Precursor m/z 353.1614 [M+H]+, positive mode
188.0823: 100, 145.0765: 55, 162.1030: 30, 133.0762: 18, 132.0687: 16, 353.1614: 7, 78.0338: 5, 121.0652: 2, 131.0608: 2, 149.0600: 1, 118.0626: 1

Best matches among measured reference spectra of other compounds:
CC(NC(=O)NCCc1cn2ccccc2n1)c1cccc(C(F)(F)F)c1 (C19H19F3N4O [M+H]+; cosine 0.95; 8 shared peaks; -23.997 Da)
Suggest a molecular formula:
C19H20N4O3
What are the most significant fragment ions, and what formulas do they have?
188.0823 C10H10N3O+, 162.1030 C9H12N3+, 145.0765 C9H9N2+, 133.0762 C8H9N2+, 132.0687 C8H8N2+
Q: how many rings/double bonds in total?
12
Anyone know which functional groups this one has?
ester, methoxy, urea, benzene ring, pyridine, imidazole
2D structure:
COC(=O)c1ccc(CNC(=O)NCCc2cn3ccccc3n2)cc1
MS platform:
Bruker timsTOF Pro 2
CE:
20/40/60 eV combined
CCS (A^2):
179.0
